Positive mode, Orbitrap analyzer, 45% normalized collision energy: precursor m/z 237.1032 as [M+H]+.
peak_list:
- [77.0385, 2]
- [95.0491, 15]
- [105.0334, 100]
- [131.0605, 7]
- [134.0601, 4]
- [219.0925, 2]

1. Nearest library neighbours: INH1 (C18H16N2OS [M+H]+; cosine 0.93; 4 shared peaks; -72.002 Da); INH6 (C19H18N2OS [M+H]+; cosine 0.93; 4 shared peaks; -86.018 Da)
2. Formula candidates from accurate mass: C7H14ClFN6 (+2.9 ppm), C13H17O2P (-2.9 ppm), C14H17ClO (-3.7 ppm), C15H12N2O (+4.1 ppm), C7H13F5N2O (+4.7 ppm); 6 CHNOPSFCl formulas within 5 ppm
3. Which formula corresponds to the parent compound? C15H12N2O
4. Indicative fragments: 105.0334 = benzoyl; 77.0385 = phenyl
5. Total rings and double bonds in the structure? 11
6. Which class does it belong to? Organoheterocyclic compounds > Indoles and derivatives > Indoles
7. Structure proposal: c12ccc(NC(=O)c3ccccc3)cc1cc[nH]2
8. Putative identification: N-(1H-indol-5-yl)benzamide
